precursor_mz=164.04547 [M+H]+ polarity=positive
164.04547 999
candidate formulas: C7H5N3O2 (+0.1 ppm)
formula: C7H5N3O2
rdbe: 7
groups: carboxylic acid; pyridine
name: [1,2,4]TRIAZOLO[4,3-A]PYRIDINE-5-CARBOXYLIC ACID
smiles: O=C(O)c1cccc2nncn12
instrument: Orbitrap ID-X
collision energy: NCE 20%
